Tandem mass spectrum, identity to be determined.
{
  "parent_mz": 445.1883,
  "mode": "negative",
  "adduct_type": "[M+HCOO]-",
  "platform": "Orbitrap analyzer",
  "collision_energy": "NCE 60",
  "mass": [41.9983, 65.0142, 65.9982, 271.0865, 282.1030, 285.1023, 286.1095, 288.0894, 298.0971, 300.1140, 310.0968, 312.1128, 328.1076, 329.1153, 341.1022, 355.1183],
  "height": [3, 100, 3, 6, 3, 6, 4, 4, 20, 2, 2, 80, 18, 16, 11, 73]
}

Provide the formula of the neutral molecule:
C24H24N4O2
Tentative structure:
N#CC1=C(N)Oc2n[nH]c(C)c2C1(c1cc(CO)cc(-c2ccccc2)c1)C(C)C
So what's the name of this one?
SHIN1
